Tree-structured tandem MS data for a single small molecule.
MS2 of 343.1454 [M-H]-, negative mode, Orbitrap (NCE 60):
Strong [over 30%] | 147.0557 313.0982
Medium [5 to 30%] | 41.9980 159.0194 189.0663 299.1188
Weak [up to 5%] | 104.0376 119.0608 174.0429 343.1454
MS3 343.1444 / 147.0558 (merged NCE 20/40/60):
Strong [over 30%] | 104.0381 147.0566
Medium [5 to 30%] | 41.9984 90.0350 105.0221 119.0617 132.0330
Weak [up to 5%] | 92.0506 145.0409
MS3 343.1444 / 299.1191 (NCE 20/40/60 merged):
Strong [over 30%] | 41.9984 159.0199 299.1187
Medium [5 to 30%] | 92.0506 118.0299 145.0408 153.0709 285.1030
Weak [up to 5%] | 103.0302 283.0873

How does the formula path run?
C22H19N2O2-, minus C14H12O gives C8H7N2O-
C22H19N2O2-, minus C2H4O gives C20H15N2O-
Q: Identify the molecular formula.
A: C22H20N2O2
Q: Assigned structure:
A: c1cc(-c2ccccc2)ccc1C(=O)Nc1ccc(N(C)C(C)=O)cc1
